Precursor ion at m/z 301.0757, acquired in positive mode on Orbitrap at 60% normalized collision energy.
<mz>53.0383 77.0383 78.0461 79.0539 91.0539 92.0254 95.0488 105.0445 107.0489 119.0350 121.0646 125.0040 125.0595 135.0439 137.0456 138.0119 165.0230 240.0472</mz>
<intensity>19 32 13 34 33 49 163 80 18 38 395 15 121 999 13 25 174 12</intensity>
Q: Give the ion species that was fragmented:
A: [M+H]+
Q: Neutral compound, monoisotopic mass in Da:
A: 300.0681
Q: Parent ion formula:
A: C14H13N4O2S+
Q: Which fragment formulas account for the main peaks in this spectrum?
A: 165.0230 C6H5N4S+, 135.0439 C8H7O2+, 121.0646 C8H9O+, 119.0350 C5H3N4+, 95.0488 C6H7O+, 91.0539 C7H7+, 79.0539 C6H7+, 77.0383 C6H5+
Q: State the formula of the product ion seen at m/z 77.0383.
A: C6H5+
Q: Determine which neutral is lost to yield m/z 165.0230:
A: C8H8O2
Q: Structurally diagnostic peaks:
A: 135.0439 = methylenedioxybenzyl or methoxybenzoyl, 77.0383 = phenyl
Q: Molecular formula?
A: C14H12N4O2S
Q: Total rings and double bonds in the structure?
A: 11
Q: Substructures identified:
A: ketone, methoxy, thioether, benzene ring, imidazole, pyrimidine
Q: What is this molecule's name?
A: 1-(4-methoxyphenyl)-2-(7H-purin-6-ylsulfanyl)ethanone
Q: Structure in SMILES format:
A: COc1ccc(C(=O)CSc2ncnc3nc[nH]c23)cc1
